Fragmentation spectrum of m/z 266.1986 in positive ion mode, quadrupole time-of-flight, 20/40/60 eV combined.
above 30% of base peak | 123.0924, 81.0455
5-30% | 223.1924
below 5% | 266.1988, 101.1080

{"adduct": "[M+H]+", "formula": "C13H23N5O", "smiles": "CC(C)n1cc(CN2CCCN(C(N)=O)CC2)cn1"}
